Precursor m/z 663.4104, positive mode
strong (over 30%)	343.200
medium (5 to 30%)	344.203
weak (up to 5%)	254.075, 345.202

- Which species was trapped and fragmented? [2M+Na]+
- Molecular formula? C18H28N2O3
- Determine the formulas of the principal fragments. 343.200 C18H28N2NaO3+
- From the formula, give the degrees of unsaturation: 6
- Instrument: Bruker timsTOF Pro 2
- Which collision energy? 60 eV
- CCS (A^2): 256.6
